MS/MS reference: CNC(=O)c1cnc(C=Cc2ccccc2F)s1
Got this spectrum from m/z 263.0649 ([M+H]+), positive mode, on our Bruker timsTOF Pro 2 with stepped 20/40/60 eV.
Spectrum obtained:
75.023 2 C6H3+; 86.006 2 C3H4NS+; 101.039 11; 115.055 2; 121.045 4 C8H6F+; 128.050 17; 133.046 4; 146.054 2; 148.056 4; 165.017 4; 186.038 33; 188.035 2; 191.020 8; 204.028 5 C11H7FNS+; 206.044 37 C11H9FNS+; 208.041 2; 263.065 100 C13H12FN2OS+
